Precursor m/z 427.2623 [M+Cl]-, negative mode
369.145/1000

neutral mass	392.2927
formula	C24H40O4
instrument	Orbitrap ID-X
collision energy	20% (normalized)
